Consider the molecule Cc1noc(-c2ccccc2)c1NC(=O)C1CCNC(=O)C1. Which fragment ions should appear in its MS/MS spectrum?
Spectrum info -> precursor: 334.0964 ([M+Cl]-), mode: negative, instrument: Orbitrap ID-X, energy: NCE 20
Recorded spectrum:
HIGH (over 30%) at m/z 298.1197 [C16H16N3O3-].
MID (5 to 30%) at m/z 173.0714 [C10H9N2O-] / 200.0586 / 201.0664 [C11H9N2O2-].
LOW (up to 5%) at m/z 160.0398 [C9H6NO2-] / 230.0817 / 257.0927 [C14H13N2O3-].
